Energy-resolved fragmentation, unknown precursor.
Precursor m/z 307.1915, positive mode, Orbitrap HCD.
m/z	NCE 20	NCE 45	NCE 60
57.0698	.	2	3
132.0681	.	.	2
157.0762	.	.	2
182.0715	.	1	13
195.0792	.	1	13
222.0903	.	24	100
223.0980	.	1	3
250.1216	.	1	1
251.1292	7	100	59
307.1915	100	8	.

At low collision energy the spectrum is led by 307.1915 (C19H23N4+); at high energy, 222.0903 (C13H10N4+) takes over.
ADDUCT: [M+H]+
FRAGMENTS: 251.1292 C15H15N4+, 222.0903 C13H10N4+
FORMULA: C19H22N4
SMILES: CCCc1cc(NC(C)CC)n2c(nc3ccccc32)c1C#N
